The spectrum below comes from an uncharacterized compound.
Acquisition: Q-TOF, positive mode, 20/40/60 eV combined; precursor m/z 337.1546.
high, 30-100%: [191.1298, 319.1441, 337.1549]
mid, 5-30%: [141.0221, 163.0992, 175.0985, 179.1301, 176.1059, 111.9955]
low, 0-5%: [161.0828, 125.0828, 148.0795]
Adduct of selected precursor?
[M+H]+
Neutral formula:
C15H21ClN6O
Note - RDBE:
8
Molecular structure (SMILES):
CN(C)c1nnc(C2CC(O)C(CNc3ccc(Cl)cn3)C2)[nH]1
